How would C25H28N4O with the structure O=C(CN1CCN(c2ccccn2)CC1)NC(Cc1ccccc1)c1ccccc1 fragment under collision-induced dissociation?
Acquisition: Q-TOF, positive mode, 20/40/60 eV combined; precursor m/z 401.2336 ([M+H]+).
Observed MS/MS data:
Masse 78.0339 Int. 89
Masse 82.0653 Int. 57
Masse 95.0609 Int. 53
Masse 103.0545 Int. 216
Masse 119.0607 Int. 47
Masse 121.0764 Int. 975
Masse 147.0922 Int. 458
Masse 165.0705 Int. 156
Masse 166.0780 Int. 265
Masse 176.1188 Int. 434
Masse 179.0859 Int. 64
Masse 181.1018 Int. 434
Masse 221.1400 Int. 82
Masse 401.2336 Int. 999
CCS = 202.4
